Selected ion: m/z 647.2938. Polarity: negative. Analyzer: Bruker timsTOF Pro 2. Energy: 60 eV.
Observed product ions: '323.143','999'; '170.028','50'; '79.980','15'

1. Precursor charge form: [2M-H]-
2. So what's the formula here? C16H24N2O3S
3. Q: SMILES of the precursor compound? Cc1ccc(S(N)(=O)=O)c(C(=O)NC2CCC(C)(C)CC2)c1
4. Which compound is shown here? N-(4,4-dimethylcyclohexyl)-5-methyl-2-sulfamoylbenzamide
